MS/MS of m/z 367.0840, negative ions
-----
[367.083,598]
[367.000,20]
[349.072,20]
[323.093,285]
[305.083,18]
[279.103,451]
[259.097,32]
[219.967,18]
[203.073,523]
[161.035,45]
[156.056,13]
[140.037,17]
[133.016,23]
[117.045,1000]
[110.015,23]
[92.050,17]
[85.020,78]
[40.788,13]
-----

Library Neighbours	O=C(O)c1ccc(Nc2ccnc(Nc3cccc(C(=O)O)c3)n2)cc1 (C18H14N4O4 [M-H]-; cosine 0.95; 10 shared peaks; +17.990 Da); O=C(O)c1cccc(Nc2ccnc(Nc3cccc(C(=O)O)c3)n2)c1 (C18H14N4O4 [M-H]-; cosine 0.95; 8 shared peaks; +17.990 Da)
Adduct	[M-H]-
Neutral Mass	368.0921
Formula	C18H13FN4O4
Smiles	O=C(O)c1ccc(Nc2nc(Nc3cccc(C(=O)O)c3)ncc2F)cc1
Instrument	Orbitrap ID-X
Collision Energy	stepped or merged NCE 20/30/60
